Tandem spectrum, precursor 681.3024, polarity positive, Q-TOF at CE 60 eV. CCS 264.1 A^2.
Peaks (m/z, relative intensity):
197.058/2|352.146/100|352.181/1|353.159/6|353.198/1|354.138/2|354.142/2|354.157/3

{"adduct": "[2M+Na]+", "formula": "C18H23N3OS", "precursor_ion": "C36H46N6NaO2S2+", "fragments": "352.146 C18H23N3NaOS+"}
